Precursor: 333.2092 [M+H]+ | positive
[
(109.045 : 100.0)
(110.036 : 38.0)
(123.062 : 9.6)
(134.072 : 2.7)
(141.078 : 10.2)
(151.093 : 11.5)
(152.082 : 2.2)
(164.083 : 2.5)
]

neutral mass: 332.2012
candidate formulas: C17H32O4S (-0.6 ppm), C18H25FN4O (+2.1 ppm), C18H28N4S (-4.6 ppm); 21 CHNOPSFCl formulas within 10 ppm
formula: C18H25FN4O
diagnostic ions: 109.045 = fluorobenzyl
groups: amide, benzene ring, pyrazole, aryl fluoride
name: 5-amino-N-[1-(4-fluorophenyl)-2-methylpropyl]-N-methyl-1-(propan-2-yl)-1H-pyrazole-4-carboxamide
smiles: CC(C)C(c1ccc(F)cc1)N(C)C(=O)c1cnn(C(C)C)c1N
instrument: Bruker timsTOF Pro 2
collision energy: 40 eV
ccs: 185.8
